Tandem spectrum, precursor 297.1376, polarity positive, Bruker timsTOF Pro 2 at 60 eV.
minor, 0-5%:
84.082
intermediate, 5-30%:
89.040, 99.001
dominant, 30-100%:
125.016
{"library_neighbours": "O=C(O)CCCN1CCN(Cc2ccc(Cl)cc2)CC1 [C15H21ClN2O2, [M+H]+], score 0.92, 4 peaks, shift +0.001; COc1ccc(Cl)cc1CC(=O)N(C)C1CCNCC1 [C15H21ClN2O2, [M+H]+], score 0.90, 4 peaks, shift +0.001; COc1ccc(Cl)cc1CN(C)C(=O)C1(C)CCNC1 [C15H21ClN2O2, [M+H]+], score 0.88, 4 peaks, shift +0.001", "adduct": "[M+H]+", "candidate_formulas": "C13H26ClO3P (-1.6 ppm), C13H17F5N2 (-2.9 ppm), C15H21ClN2O2 (+3.9 ppm), C11H19F3N4S (+7.0 ppm), C9H20N4O7 (-9.7 ppm); 28 CHNOPSFCl formulas within 10 ppm", "formula": "C15H21ClN2O2", "fragments": "125.016 C7H6Cl+, 89.040 C7H5+", "diagnostic_ions": "125.016 = chlorobenzyl", "groups": "amide, secondary amine, benzene ring, pyrrolidine, aryl chloride", "smiles": "CNCC1CCCN1C(=O)COCc1ccccc1Cl"}
